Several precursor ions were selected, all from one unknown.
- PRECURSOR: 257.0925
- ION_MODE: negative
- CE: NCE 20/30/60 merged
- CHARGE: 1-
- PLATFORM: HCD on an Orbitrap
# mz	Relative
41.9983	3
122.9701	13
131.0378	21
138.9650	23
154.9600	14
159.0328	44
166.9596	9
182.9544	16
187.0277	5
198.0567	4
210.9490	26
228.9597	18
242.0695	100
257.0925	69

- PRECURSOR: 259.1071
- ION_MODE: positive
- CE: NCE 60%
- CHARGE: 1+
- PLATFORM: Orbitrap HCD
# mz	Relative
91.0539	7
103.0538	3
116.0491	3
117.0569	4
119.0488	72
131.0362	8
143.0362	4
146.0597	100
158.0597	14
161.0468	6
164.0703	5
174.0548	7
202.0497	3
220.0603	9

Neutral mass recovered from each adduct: 258.0998 from 257.0925 as [M-H]-; 258.0998 from 259.1071 as [M+H]+.
{"formula": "C14H14N2O3", "fragments": "from the [M+H]+ precursor, 174.0548 C10H8NO2+, 161.0468 C9H7NO2+, 158.0597 C10H8NO+, 146.0597 C9H8NO+, 131.0362 C8H5NO+", "smiles": "COc1ccc2[nH]c(=O)c(C(=O)NC3CC3)cc2c1"}
